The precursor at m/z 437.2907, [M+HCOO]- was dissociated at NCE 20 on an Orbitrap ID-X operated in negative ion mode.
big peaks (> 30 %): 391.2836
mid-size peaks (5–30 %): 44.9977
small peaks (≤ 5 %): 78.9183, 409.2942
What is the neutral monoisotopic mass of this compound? 392.2927. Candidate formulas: C22H42F2OS (+0.1 ppm), C24H40O4 (-0.4 ppm), C19H41ClN4O2 (+1.8 ppm), C15H34F2N10 (-2.8 ppm), C25H41FS (+3.1 ppm); 10 CHNOPSFCl formulas within 5 ppm. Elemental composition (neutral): C24H40O4. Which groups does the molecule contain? carboxylic acid; alcohol; steroid-type tetracycle. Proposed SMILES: C1C(O)C2C(CCC3(C)C(C(C)CCC(=O)O)CCC23)C2(C)CCC(O)CC12. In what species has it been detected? Homo sapiens.
